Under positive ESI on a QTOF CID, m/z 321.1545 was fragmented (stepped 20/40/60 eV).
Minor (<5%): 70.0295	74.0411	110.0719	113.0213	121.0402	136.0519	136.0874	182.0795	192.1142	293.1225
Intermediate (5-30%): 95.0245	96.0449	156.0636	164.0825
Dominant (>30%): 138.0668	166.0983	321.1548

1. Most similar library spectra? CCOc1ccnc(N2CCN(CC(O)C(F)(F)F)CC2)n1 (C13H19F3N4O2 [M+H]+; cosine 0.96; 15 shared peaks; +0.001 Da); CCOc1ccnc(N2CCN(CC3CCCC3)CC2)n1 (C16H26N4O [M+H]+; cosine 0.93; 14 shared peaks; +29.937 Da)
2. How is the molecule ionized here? [M+NH4]+
3. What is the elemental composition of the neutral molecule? C15H17N3O4
4. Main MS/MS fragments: 182.0795 C9H12NO3+; 138.0668 C6H8N3O+; 121.0402 C6H5N2O+
5. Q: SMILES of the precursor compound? COc1cc(NC(=O)CCc2cnn(C)c2)ccc1C(=O)O
